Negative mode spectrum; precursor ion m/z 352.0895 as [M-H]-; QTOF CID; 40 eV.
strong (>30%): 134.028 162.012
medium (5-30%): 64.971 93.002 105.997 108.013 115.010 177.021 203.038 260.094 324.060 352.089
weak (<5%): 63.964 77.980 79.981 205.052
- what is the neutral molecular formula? C16H20ClN3O2S
- SMILES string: CCS(=O)(=O)NC1CCN(c2ccnc3cc(Cl)ccc23)CC1
